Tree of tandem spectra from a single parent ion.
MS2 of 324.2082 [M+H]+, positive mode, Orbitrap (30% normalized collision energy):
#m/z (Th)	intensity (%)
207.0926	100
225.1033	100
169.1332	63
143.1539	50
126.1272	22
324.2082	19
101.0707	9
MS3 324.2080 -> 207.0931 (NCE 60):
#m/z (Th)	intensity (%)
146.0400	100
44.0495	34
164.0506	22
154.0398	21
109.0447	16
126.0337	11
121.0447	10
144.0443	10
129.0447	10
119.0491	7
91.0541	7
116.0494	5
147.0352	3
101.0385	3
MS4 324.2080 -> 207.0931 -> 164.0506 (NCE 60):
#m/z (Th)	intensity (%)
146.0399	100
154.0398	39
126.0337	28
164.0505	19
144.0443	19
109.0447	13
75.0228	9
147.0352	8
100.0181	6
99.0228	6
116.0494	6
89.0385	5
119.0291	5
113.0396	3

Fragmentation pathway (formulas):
C17H27FN3O2+ -(C6H15NO)-> C11H12FN2O+ -(C2H5N)-> C9H7FNO+
Q: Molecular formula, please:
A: C17H26FN3O2
Q: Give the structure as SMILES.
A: CN(CCNC(=O)NCC(O)c1cccc(F)c1)C1CCCC1
